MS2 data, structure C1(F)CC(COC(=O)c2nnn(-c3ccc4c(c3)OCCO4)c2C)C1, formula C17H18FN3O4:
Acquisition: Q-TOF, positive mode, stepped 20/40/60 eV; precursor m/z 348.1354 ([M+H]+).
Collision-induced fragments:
M/Z        intensity
132.0450   18
160.0398   84
176.0711   22
188.0347   32
188.0710   46
216.0661   100
244.0722   43
262.0826   50
CCS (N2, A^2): 187.9
